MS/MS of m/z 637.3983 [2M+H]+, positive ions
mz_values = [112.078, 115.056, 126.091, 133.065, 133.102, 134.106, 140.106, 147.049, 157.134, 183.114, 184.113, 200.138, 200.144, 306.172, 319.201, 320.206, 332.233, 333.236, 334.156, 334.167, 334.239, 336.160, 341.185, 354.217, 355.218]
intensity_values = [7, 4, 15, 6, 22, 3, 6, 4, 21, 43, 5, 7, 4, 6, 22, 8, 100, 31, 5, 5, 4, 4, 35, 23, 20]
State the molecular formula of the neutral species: C18H26N2O3. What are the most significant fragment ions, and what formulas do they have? 183.114 C9H15N2O2+, 157.134 C8H17N2O+, 133.102 C10H13+. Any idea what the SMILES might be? c1(C(CC(=O)N2CCCCC2)NC(C)=O)ccccc1OCC. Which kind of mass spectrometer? Bruker timsTOF Pro 2. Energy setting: 20/40/60 eV combined. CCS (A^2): 247.8.
